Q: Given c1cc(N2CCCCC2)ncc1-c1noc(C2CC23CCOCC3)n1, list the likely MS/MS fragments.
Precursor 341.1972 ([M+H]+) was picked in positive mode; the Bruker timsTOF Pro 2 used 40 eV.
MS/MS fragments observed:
+++ above 30% of base peak: [341.197 / 188.119]
++ 5-30%: [204.115 / 339.183 / 285.136 / 244.133 / 203.130 / 311.151]
+ below 5%: [273.135 / 311.188 / 148.051 / 132.056 / 202.101 / 283.192 / 201.115 / 162.116]
CCS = 193.7
